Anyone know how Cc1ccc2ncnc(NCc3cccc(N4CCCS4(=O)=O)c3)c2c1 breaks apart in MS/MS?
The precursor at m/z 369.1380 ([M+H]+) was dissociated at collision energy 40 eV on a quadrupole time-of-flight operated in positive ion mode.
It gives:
High (> 30 %)	118.065,210.059,277.145
Mid (5–30 %)	91.054,146.097,212.056,369.138
Low (≤ 5 %)	129.070,131.074
